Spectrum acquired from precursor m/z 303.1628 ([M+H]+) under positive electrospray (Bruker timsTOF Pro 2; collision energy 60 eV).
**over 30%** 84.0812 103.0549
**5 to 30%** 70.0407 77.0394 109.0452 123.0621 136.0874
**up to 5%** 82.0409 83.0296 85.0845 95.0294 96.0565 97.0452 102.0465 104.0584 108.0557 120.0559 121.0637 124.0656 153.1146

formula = C16H19FN4O
smiles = O=C(CCc1cccc(F)c1)N1CCCCC1c1nc[nH]n1
name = 3-(3-fluorophenyl)-1-[2-(1H-1,2,4-triazol-3-yl)piperidin-1-yl]propan-1-one
